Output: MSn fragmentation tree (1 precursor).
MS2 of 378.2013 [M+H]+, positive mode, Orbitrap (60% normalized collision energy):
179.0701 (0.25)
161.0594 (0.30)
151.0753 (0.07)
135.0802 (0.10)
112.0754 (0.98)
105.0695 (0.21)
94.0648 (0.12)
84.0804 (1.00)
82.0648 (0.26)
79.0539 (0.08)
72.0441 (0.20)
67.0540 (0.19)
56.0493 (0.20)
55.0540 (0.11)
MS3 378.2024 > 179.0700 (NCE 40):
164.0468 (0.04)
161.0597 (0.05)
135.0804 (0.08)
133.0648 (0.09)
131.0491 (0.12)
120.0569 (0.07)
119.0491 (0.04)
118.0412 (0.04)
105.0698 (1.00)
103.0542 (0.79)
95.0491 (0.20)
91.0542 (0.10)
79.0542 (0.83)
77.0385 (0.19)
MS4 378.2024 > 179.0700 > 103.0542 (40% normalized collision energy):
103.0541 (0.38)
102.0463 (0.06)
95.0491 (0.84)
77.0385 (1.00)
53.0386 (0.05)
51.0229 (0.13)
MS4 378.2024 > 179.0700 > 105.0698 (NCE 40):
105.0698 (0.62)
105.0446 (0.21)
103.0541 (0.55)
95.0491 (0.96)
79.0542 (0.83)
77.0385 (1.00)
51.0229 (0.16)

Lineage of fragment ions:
C19H28N3O5+ -(C9H17N3O2)-> C10H11O3+ -(C2H4O3)-> C8H7+
C19H28N3O5+ -(C9H17N3O2)-> C10H11O3+ -(C2H2O3)-> C8H9+
Based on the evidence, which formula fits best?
C19H27N3O5
Translate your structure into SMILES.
CN(C)C(=O)N1CCC(C(=O)NCCc2ccc(C(=O)O)cc2OC)CC1
